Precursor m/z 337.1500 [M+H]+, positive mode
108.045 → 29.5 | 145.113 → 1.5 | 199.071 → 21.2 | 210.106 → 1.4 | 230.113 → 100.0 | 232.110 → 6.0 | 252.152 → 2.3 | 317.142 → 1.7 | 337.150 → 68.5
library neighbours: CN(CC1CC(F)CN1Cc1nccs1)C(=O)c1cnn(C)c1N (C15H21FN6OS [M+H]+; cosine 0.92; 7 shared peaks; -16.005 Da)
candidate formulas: C10H20F4N4O4 (+2.0 ppm), C16H21FN4OS (+2.1 ppm), C20H26Cl2 (+4.7 ppm); 49 CHNOPSFCl formulas within 10 ppm
formula: C16H21FN4OS
fragments: 230.113 C10H17FN3S+, 199.071 C9H12FN2S+, 108.045 C6H6NO+
smiles: Cc1[nH]ccc1C(=O)N(C)CC1CC(F)CN1Cc1nccs1
instrument: Bruker timsTOF Pro 2
collision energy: 20 eV
ccs: 173.5
